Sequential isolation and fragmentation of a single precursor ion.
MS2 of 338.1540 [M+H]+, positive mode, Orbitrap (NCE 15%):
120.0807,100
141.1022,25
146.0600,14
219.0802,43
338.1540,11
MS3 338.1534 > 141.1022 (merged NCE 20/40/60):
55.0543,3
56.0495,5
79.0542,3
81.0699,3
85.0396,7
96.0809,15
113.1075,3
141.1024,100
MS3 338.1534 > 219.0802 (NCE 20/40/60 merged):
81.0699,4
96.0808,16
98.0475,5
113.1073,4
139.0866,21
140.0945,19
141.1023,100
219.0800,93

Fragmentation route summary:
C16H24N3O3S+ -(C9H11NO2S)-> C7H13N2O+
Q: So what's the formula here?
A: C16H23N3O3S
Q: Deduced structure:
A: CS(=O)(=O)NCC1CCCCN1C(=O)N1CCc2ccccc21
